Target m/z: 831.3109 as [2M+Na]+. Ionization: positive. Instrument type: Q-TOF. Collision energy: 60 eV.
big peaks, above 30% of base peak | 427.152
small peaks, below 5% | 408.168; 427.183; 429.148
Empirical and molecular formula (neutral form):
C20H25ClN4O3
What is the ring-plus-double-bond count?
10
